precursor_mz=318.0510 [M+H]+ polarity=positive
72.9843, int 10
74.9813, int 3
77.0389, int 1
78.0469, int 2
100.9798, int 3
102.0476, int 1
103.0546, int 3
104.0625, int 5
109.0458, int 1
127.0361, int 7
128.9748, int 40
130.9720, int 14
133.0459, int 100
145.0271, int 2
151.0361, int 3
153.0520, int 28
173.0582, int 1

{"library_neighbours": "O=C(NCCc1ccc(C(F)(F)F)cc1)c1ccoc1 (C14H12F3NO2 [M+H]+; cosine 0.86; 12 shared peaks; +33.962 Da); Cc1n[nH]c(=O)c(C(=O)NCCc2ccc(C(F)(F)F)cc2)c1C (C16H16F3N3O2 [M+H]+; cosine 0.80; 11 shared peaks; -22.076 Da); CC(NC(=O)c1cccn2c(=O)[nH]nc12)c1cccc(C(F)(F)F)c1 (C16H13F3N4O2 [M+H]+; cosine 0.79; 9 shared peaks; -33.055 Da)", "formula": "C14H11ClF3NO2", "smiles": "CC(NC(=O)c1ccc(Cl)o1)c1ccc(C(F)(F)F)cc1", "name": "5-chloro-N-{1-[4-(trifluoromethyl)phenyl]ethyl}furan-2-carboxamide", "instrument": "Bruker timsTOF Pro 2", "collision_energy": "60 eV", "ccs": "169.4"}
